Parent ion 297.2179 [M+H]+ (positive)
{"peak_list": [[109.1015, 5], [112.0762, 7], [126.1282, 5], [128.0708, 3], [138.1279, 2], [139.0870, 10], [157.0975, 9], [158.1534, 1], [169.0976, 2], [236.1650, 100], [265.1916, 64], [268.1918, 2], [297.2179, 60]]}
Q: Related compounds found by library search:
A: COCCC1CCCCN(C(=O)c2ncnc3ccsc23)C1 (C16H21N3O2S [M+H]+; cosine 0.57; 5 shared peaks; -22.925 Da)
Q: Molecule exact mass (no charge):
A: 296.2100
Q: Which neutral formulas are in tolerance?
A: C13H29FN2O4 (-1.7 ppm), C16H28N2O3 (+2.1 ppm), C11H29ClN6O (+5.0 ppm), C9H25FN8O2 (+7.3 ppm); 10 CHNOPSFCl formulas within 10 ppm
Q: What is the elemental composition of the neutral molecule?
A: C16H28N2O3
Q: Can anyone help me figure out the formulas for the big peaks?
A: 265.1916 C15H25N2O2+, 236.1650 C14H22NO2+, 157.0975 C7H13N2O2+, 139.0870 C7H11N2O+, 112.0762 C6H10NO+
Q: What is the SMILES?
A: COCCC1(CNC(=O)C2(C)CCC(=O)NC2)CCCC1
Q: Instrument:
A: Bruker timsTOF Pro 2
Q: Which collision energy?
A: 20 eV
Q: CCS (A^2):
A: 169.2
